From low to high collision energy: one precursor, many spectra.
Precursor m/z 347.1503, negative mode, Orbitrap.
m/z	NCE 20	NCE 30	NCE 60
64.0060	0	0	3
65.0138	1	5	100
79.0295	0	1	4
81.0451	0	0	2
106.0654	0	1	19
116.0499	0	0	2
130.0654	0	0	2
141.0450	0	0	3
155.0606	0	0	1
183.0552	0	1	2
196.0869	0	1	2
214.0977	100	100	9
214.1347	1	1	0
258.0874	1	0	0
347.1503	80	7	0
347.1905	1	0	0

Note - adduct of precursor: [M-H]-
Fragment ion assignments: 214.0977 C12H12N3O-, 106.0654 C7H8N-
Determine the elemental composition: C20H20N4O2
What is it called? 1-methyl-N~3~,N~5~-bis(2-methylphenyl)-1H-pyrazole-3,5-dicarboxamide
Deduced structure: Cc1ccccc1NC(=O)c1cc(C(=O)Nc2ccccc2C)n(C)n1
